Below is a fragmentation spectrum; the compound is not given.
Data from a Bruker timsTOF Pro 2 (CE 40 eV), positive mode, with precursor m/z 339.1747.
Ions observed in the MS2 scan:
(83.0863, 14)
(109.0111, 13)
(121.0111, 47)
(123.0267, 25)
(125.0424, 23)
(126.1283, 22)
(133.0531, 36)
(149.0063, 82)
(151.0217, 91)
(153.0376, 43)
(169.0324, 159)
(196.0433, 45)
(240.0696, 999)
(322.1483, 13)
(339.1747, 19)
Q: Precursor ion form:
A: [M+H]+
Q: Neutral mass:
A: 338.1664
Q: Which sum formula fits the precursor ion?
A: C17H27N2O3S+
Q: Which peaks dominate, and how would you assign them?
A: 240.0696 C11H14NO3S+; 169.0324 C8H9O2S+; 151.0217 C8H7OS+
Q: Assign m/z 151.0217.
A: C8H7OS+
Q: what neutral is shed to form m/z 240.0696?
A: C6H13N
Q: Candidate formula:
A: C17H26N2O3S
Q: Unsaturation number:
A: 6
Q: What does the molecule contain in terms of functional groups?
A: amide, tertiary amine, benzene ring, pyrrolidine
Q: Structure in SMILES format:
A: CC1(C)CCCN1CCNC(=O)Cc1ccccc1S(C)(=O)=O
Q: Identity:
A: N-[2-(2,2-dimethylpyrrolidin-1-yl)ethyl]-2-(2-methanesulfonylphenyl)acetamide
